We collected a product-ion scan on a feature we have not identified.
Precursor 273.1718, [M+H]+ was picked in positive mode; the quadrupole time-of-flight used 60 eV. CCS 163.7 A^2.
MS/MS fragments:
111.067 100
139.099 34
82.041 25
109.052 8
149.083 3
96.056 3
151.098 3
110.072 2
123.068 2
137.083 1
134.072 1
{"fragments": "149.083 C7H9N4+, 139.099 C6H11N4+, 111.067 C4H7N4+, 109.052 C4H5N4+, 96.056 C4H6N3+, 82.041 C3H4N3+", "formula": "C15H20N4O", "name": "4-ethyl-3-methyl-5-[(3S)-3-phenoxypyrrolidin-1-yl]-4H-1,2,4-triazole", "smiles": "CCn1c(C)nnc1N1CCC(Oc2ccccc2)C1"}
